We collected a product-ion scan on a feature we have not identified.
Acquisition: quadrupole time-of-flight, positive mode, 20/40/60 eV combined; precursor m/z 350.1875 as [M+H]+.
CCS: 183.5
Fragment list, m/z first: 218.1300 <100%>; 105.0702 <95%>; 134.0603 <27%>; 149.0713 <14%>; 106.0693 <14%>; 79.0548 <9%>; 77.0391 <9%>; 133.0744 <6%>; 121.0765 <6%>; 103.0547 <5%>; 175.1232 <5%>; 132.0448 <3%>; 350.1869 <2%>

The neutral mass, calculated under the [M+H]+ assumption, is 350.1875 - 1.0073 = 349.1802 Da.
Exam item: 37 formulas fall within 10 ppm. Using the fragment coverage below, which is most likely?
C18H24FN3O3 +0.2 ppm, 90%
C12H25FN7O2P +3.1 ppm, 92%
C21H23N3O2 +3.4 ppm, 90%
C11H21F2N9O2 +4.6 ppm, 89%
C18H27N3O2S -6.2 ppm, 90%
Candidate C21H23N3O2 preferred (+3.4 ppm, RDBE 12); candidates such as C12H25FN7O2P achieve the same coverage only with more heteroatom kinds.
Candidate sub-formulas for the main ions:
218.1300 C12H16N3O+, loss of C9H8O
134.0603 C8H8NO+, loss of C13H16N2O
105.0702 C8H9+, loss of C13H15N3O2
79.0548 C6H7+, loss of C15H17N3O2
77.0391 C6H5+, loss of C15H19N3O2; phenyl
Putative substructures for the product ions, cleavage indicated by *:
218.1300 *Nc1c(C)cccc1-c1nc(C(C)C)no1
105.0702 *Cc1ccc(C)cc1
79.0548 *c1ccc(*)cc1
77.0391 *c1ccc(*)cc1
Thus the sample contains N-{2-methyl-6-[3-(propan-2-yl)-1,2,4-oxadiazol-5-yl]phenyl}-2-(4-methylphenyl)acetamide (C21H23N3O2), drawn as Cc1ccc(CC(=O)Nc2c(C)cccc2-c2nc(C(C)C)no2)cc1.
